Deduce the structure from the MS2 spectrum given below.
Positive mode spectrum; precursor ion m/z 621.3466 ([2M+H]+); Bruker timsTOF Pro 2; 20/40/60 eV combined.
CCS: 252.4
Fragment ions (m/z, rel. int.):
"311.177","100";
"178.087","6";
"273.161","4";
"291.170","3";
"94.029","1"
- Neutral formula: C16H23FN2O3
- Report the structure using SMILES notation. CC(C)Cc1cc(C(=O)N2CCCC(F)(CO)C2)cc(O)n1
